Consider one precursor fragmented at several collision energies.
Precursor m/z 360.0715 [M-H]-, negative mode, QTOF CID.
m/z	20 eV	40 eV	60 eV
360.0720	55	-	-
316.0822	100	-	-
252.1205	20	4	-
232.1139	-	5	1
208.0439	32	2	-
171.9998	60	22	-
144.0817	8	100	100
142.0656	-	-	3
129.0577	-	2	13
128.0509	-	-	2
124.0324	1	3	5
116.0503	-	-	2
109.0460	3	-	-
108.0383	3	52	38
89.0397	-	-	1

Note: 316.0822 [C17H15FNO2S-] is the top peak at low CE, replaced by 144.0817 [C10H10N-] once the energy is high.
{"fragments": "316.0822 C17H15FNO2S-, 208.0439 C10H10NO2S-, 171.9998 C7H5FO2S-, 144.0817 C10H10N-, 108.0383 C7H5F-", "formula": "C18H16FNO4S", "smiles": "c1(F)cc(C)c(C(=O)O)cc1S(=O)(=O)N1CC2(CC2)c2ccccc21", "name": "5-({1',2'-dihydrospiro[cyclopropane-1,3'-indol]-1'-yl}sulfonyl)-4-fluoro-2-methylbenzoic acid"}
